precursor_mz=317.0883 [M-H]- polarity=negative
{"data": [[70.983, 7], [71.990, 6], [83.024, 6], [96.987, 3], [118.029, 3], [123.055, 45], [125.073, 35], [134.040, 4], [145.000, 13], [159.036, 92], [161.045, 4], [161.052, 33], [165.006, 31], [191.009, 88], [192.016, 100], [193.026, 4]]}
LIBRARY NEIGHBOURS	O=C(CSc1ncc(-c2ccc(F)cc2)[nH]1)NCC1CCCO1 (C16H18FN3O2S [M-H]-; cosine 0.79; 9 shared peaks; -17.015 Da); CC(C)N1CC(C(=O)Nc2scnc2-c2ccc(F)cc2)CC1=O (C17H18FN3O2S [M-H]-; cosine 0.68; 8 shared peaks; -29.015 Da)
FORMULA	C15H15FN4OS
SMILES	OC(CNc1nn2cc(-c3ccc(F)cc3)nc2s1)C1CC1
INSTRUMENT	Bruker timsTOF Pro 2
COLLISION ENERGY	60 eV
CCS	187.5
